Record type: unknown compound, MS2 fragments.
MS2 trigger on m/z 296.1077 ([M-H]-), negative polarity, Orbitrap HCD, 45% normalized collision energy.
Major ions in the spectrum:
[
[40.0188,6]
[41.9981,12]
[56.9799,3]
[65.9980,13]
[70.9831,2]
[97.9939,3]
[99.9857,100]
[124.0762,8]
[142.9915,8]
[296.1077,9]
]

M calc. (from [M-H]-): 296.1077 + 1.0073 = 297.1150 Da
Formula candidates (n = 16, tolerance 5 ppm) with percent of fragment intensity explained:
C13H19N3O3S +0.9 ppm, 100%
C10H20FN3O4S -3.0 ppm, 100%
C8H20ClN7OS +3.8 ppm, 100%
Tied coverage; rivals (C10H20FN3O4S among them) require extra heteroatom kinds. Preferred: C13H19N3O3S, +0.9 ppm, RDBE 6.
With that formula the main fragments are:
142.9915 C4H3N2O2S-, loss of C9H15NO
124.0762 C7H10NO-, loss of C6H8N2O2S
99.9857 C3H2NOS-, loss of C10H16N2O2
97.9939 C3H2N2S-, loss of C10H16NO3
41.9981 CNO-, loss of C12H18N2O2S; cyanate
40.0188 C2H2N-, loss of C11H16N2O3S
Fragment-to-structure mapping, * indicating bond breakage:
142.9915 *N(*)C(=O)c1csc(=O)[nH]1
99.9857 *c1csc(=O)[nH]1
Output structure CCNC(=O)CC1CCCCN1C(=O)c1csc(=O)[nH]1, formula C13H19N3O3S.
